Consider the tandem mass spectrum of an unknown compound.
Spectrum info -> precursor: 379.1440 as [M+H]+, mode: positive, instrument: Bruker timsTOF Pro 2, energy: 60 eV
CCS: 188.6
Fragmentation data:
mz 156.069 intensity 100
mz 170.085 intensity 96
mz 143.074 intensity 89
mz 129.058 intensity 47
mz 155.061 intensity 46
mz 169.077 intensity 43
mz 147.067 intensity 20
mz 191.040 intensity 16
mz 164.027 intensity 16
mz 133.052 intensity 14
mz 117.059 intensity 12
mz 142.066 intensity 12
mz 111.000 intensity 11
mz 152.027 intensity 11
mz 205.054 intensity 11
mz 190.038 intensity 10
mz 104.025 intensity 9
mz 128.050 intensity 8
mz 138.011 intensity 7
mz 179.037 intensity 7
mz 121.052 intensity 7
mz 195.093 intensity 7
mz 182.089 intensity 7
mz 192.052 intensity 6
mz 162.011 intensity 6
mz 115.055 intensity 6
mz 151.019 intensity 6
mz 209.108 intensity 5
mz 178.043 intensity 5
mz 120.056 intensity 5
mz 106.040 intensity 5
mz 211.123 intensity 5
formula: C20H19ClN6
smiles: CC1(C)Cc2c(cnn2-c2ccccc2Cl)CN(c2ccnc(C#N)n2)C1
name: 4-[1-(2-chlorophenyl)-7,7-dimethyl-1H,4H,5H,6H,7H,8H-pyrazolo[4,3-c]azepin-5-yl]pyrimidine-2-carbonitrile
